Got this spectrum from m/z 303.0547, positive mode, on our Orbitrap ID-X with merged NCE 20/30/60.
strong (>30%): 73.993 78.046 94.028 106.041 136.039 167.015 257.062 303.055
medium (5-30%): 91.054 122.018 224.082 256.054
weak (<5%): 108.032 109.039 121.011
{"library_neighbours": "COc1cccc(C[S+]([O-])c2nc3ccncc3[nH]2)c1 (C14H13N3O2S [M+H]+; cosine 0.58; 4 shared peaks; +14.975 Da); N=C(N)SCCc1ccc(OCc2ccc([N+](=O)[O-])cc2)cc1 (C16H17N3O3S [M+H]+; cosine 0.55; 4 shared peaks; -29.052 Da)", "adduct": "[M+H]+", "candidate_formulas": "C7H9F3N4O6 (0.0 ppm), C13H16ClO4P (-0.2 ppm), C13H10N4O3S (+0.2 ppm); 30 CHNOPSFCl formulas within 5 ppm", "formula": "C13H10N4O3S", "diagnostic_ions": "91.054 = benzyl/tropylium", "smiles": "O=[N+]([O-])c1ccc(CSc2n[nH]c(-c3ccco3)n2)cc1"}
